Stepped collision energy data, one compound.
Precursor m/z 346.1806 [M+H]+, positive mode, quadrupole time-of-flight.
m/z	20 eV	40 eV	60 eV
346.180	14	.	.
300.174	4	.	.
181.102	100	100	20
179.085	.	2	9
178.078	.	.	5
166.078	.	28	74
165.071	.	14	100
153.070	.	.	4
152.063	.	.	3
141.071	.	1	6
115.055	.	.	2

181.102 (C14H13+) is most intense at low collision energy but is overtaken by 165.071 (C13H9+) at high collision energy.
1. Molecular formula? C23H23NO2
2. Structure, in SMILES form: Cc1ccc(-c2cccc(CNC(Cc3ccccc3)C(=O)O)c2)cc1
